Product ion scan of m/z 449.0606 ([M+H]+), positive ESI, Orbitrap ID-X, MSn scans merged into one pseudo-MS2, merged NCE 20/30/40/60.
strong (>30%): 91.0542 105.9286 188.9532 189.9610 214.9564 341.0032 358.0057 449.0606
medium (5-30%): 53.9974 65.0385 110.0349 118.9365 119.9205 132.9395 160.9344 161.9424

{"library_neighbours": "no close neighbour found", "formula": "C22H17BrN4O2", "precursor_ion": "C22H18BrN4O2+", "fragments": "214.9564 C5H4BrN4O+; 189.9610 C4H5BrN3O+; 188.9532 C4H4BrN3O+", "smiles": "O=c1[nH]ncc(NN=Cc2c(OCc3ccccc3)ccc3ccccc23)c1Br"}
